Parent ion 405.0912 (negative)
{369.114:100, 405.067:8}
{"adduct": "[M+Cl]-", "candidate_formulas": "C21H19FO5 (+0.4 ppm), C17H18N6O2S (+1.6 ppm), C15H25Cl2FN2O3 (-2.2 ppm); 55 CHNOPSFCl formulas within 5 ppm", "formula": "C17H18N6O2S", "smiles": "COc1cc(NC(=O)C2CCCN(c3ncnc4sccc34)C2)ncn1", "instrument": "Orbitrap ID-X", "collision_energy": "NCE 15%"}
